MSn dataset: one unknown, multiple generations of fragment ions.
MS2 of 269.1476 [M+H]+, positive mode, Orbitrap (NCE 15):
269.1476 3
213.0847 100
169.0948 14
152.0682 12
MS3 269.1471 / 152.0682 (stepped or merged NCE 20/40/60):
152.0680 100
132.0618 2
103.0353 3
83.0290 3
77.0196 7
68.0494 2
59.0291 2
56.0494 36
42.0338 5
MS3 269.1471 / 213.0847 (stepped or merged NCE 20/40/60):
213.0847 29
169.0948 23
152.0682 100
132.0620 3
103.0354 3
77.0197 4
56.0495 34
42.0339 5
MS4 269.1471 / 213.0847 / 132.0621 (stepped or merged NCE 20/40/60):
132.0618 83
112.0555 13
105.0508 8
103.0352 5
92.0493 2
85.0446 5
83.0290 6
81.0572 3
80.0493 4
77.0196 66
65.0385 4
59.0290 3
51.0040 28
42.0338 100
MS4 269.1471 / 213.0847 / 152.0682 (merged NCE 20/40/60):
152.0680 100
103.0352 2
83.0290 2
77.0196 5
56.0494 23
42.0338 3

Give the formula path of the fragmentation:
C11H20F3N2O2+, minus C5H11NO2 gives C6H9F3N+
C11H20F3N2O2+, minus C4H8 gives C7H12F3N2O2+, minus CH4FNO2 gives C6H8F2N+
C11H20F3N2O2+, minus C4H8 gives C7H12F3N2O2+, minus CH3NO2 gives C6H9F3N+
{"formula": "C11H19F3N2O2", "smiles": "CC(C)(C)OC(=O)NC1CNCC(C(F)(F)F)C1", "name": "cis-3-(Boc-amino)-5-(trifluormethyl)piperidine"}
